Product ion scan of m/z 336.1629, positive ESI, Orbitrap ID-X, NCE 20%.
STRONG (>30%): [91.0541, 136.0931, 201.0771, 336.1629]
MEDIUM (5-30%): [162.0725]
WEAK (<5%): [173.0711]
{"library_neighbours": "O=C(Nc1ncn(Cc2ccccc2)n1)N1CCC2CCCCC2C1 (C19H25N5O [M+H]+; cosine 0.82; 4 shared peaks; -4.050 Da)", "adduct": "[M+H]+", "neutral_mass": "335.1558", "formula": "C16H19F2N5O", "fragments": "201.0771 C10H9N4O+, 162.0725 C7H10F2NO+, 136.0931 C6H12F2N+, 91.0541 C7H7+", "diagnostic_ions": "91.0541 = benzyl/tropylium", "smiles": "O=C(Nc1cn(Cc2ccccc2)nn1)N1CCCCC1C(F)F"}
